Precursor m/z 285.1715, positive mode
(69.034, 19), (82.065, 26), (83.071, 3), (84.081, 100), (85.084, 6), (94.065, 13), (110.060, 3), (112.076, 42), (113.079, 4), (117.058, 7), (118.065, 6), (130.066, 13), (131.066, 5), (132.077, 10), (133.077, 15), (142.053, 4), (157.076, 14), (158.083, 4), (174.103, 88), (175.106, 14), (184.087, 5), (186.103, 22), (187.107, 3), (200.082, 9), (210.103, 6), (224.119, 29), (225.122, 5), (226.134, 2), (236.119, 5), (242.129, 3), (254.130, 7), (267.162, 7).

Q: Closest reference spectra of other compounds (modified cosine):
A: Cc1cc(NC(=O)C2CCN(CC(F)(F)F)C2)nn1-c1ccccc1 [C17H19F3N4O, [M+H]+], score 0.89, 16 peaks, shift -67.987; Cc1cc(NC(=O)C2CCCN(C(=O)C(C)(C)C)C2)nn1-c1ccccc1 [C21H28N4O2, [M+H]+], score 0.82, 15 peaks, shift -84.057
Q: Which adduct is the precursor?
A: [M+H]+
Q: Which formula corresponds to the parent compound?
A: C16H20N4O
Q: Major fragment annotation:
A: 224.119 C14H14N3+, 174.103 C10H12N3+, 112.076 C6H10NO+, 84.081 C5H10N+, 82.065 C5H8N+
Q: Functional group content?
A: amide; tertiary amine; benzene ring; pyrrolidine; pyrazole
Q: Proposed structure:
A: Cc1cc(NC(=O)C2CCN(C)C2)nn1-c1ccccc1
Q: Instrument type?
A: Bruker timsTOF Pro 2
Q: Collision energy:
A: 40 eV
Q: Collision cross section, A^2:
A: 172.1
